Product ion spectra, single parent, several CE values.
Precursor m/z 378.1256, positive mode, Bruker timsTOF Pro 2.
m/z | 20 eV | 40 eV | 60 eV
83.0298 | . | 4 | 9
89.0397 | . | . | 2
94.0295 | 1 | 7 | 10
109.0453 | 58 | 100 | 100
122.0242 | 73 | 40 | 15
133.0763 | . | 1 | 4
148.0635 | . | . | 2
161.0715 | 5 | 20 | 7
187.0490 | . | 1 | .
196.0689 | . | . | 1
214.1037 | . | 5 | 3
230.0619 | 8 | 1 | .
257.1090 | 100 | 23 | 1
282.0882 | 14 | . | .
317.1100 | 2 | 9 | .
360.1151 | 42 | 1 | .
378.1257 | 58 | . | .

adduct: [M+H]+
fragments: 360.1151 C21H15FN3O2+; 282.0882 C15H12N3O3+; 122.0242 C6H4NO2+; 109.0453 C7H6F+
formula: C21H16FN3O3
smiles: O=C1NCc2ccc(NC(=O)c3cccnc3OCc3ccccc3F)cc21
